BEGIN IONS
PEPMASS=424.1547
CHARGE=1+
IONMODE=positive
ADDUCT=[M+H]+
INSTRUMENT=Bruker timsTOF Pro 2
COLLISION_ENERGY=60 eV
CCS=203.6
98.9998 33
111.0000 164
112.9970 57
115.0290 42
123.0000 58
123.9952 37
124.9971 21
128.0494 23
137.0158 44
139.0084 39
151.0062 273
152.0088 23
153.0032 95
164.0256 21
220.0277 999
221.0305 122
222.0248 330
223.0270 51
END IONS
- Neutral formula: C22H22ClN5O2
- Structural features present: amide, benzene ring, piperidine, aryl chloride
- Structure, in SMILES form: Cc1nn(-c2cccc(Cl)c2)nc1C(=O)N1CCC(C(=O)Nc2ccccc2)CC1
